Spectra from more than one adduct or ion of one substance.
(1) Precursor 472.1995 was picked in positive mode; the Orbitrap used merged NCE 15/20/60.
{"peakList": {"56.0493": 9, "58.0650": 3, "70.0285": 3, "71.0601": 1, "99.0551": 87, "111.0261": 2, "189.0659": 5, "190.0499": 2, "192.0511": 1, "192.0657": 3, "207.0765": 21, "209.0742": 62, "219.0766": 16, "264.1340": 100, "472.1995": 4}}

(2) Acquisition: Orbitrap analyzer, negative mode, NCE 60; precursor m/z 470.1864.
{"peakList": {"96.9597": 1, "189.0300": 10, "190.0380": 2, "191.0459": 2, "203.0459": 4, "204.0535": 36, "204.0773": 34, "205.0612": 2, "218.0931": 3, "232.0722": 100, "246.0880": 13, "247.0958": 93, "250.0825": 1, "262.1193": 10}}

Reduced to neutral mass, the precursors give 471.1922 from 472.1995 as [M+H]+, 471.1937 from 470.1864 as [M-H]-.
Which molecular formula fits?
C23H29N5O4S
Label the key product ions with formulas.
from the [M+H]+ precursor, 264.1340 C13H18N3O3+; 219.0766 C11H11N2O3+; 209.0742 C10H13N2OS+; 207.0765 C10H11N2O3+; 99.0551 C4H7N2O+
Best-matching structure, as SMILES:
CCN(Cc1nc2cc(OC)c(OC)cc2c(=O)[nH]1)C(=O)NCCN1CCc2sccc2C1
